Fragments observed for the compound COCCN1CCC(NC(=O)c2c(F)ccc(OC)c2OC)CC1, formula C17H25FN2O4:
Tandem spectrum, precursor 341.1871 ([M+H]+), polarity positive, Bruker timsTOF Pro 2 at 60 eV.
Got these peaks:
- +++ > 30 %: 139.019 [C7H4FO2+]; 140.027 [C7H5FO2+]; 168.022; 183.046 [C9H8FO3+]
- ++ 5–30 %: 110.017 [C6H3FO+]; 138.012 [C7H3FO2+]; 167.014 [C8H4FO3+]
- + ≤ 5 %: 84.081 [C5H10N+]; 88.076 [C4H10NO+]; 95.030 [C6H4F+]; 110.097 [C7H12N+]; 111.024 [C6H4FO+]; 112.032 [C6H5FO+]; 122.017 [C7H3FO+]; 137.003 [C7H2FO2+]; 142.123 [C8H16NO+]
